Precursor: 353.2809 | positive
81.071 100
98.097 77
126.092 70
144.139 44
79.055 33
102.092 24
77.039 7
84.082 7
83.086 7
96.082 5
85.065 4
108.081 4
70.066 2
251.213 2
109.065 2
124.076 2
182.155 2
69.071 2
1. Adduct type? [M+H]+
2. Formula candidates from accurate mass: C20H36N2O3 (+2.9 ppm), C14H37N6O2P (+5.9 ppm), C15H34F2N6O (-7.4 ppm); 14 CHNOPSFCl formulas within 10 ppm
3. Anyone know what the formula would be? C20H36N2O3
4. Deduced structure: CCOCC1CCCN(C(=O)C2CCC(NC(=O)C(C)(C)C)CC2)C1
5. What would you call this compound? N-{4-[3-(ethoxymethyl)piperidine-1-carbonyl]cyclohexyl}-2,2-dimethylpropanamide
6. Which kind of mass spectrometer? Bruker timsTOF Pro 2
7. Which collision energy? 60 eV
8. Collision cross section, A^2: 196.4
